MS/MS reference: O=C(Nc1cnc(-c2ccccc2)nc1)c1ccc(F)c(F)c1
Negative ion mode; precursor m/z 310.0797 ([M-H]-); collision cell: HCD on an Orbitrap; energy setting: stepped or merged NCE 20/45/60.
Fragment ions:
strong (>30%): 113.0201 [C6H3F2-] 310.0795 [C17H10F2N3O-]
medium (5-30%): 41.9980 [CNO-] 93.0139 [C6H2F-] 196.0506 [C11H6N3O-]
weak (<5%): 282.0837 [C16H10F2N3-] 290.0725 [C17H9FN3O-]
